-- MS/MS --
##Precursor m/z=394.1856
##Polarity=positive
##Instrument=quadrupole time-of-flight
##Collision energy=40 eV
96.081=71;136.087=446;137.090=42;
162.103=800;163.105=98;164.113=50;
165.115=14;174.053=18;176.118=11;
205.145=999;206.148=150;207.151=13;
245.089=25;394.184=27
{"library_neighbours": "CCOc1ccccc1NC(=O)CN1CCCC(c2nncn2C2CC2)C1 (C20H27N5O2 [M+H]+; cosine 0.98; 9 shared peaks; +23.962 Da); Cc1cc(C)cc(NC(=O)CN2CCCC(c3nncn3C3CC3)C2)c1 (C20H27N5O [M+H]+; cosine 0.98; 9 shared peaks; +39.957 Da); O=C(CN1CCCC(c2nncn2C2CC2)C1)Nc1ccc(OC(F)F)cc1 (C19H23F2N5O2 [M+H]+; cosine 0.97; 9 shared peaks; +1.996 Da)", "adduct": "[M+H]+", "formula": "C19H22F3N5O", "fragments": "205.145 C11H17N4+; 162.103 C9H12N3+; 136.087 C7H10N3+; 96.081 C6H10N+", "smiles": "O=C(CN1CCCC(c2nncn2C2CC2)C1)Nc1cccc(C(F)(F)F)c1", "name": "2-[3-(4-cyclopropyl-4H-1,2,4-triazol-3-yl)piperidin-1-yl]-N-[3-(trifluoromethyl)phenyl]acetamide"}
